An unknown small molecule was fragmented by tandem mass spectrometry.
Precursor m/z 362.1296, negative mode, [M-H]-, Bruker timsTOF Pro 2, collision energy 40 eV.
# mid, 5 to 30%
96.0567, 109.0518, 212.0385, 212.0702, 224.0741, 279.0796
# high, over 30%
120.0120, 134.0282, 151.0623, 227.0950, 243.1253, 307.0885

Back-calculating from [M-H]-, 362.1296 + 1.0073 yields a neutral mass of 363.1369 Da.
formula_candidates=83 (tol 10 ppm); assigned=C16H21N5O3S; error=+1.0 ppm; rdbe=9
Observed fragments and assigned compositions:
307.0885 C13H15N4O3S-, loss of C3H5N
243.1253 C13H15N4O-, loss of C3H5NO2S
227.0950 C12H11N4O-, loss of C4H9NO2S
151.0623 C6H7N4O-, loss of C10H13NO2S
120.0120 C3H6NO2S-, loss of C13H14N4O
Product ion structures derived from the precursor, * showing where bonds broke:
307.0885 *S(=O)(=O)c1ccc(C)c(C(=O)N(C)Cc2nncn2C)c1
243.1253 *c1ccc(C)c(C(=O)N(C)Cc2nncn2C)c1
151.0623 *C(=O)N(C)Cc1nncn1C
120.0120 *S(=O)(=O)NC1CC1
Output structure Cc1ccc(S(=O)(=O)NC2CC2)cc1C(=O)N(C)Cc1nncn1C, formula C16H21N5O3S.
